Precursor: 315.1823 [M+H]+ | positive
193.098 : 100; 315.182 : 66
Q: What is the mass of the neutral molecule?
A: 314.1743
Q: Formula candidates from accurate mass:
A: C17H22N4O2 (+2.4 ppm), C10H19FN10O (+7.3 ppm), C14H28F2O3S (+7.3 ppm); 28 CHNOPSFCl formulas within 10 ppm
Q: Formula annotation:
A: C17H22N4O2
Q: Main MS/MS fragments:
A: 193.098 C10H13N2O2+
Q: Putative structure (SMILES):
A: CN(Cc1cccnc1)C(=O)C1CCCOC1c1nccn1C
Q: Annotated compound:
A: (2R,3R)-N-methyl-2-(1-methyl-1H-imidazol-2-yl)-N-[(pyridin-3-yl)methyl]oxane-3-carboxamide
Q: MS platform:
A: Bruker timsTOF Pro 2
Q: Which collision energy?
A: 20 eV
Q: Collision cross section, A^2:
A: 167.0
